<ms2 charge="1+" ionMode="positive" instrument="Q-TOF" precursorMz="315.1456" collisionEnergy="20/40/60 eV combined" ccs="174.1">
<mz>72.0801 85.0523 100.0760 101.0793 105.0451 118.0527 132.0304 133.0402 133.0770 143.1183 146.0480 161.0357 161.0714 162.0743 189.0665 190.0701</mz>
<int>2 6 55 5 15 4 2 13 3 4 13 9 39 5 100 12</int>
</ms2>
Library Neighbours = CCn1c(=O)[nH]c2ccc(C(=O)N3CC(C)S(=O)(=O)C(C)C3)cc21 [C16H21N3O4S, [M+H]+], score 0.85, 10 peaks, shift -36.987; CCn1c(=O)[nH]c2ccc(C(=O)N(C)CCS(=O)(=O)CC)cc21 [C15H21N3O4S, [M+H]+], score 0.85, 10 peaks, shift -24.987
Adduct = [M+H]+
Candidate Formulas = C16H18N4O3 (+1.4 ppm), C14H23N2O4P (-3.9 ppm), C9H23N4O6P (+8.9 ppm), C16H23FO3S (+10.0 ppm); 41 CHNOPSFCl formulas within 10 ppm
Formula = C16H18N4O3
Precursor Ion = C16H19N4O3+
Fragments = 189.0665 C10H9N2O2+, 161.0714 C9H9N2O+, 146.0480 C8H6N2O+, 105.0451 C6H5N2+, 100.0760 C5H10NO+
Rdbe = 10
Smiles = CCn1c(=O)[nH]c2ccc(C(=O)N3CC(=O)N(C)C4CC43)cc21
